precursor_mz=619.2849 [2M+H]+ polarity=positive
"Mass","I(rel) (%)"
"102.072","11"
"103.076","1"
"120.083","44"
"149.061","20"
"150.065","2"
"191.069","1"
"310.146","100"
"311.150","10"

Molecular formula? C16H20FNO4. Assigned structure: C1C(F)CC(CO)N1C(=O)CCc1ccc2c(c1)OCCO2. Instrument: Bruker timsTOF Pro 2. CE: 20/40/60 eV combined. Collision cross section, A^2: 242.7.
